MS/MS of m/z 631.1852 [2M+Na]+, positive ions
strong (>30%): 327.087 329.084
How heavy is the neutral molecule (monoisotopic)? 304.0979
Give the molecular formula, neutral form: C16H17ClN2O2
Give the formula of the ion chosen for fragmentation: C32H34Cl2N4NaO4+
Write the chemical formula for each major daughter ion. 327.087 C16H17ClN2NaO2+
Instrument: Bruker timsTOF Pro 2
CE: 20 eV
Collision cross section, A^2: 237.8
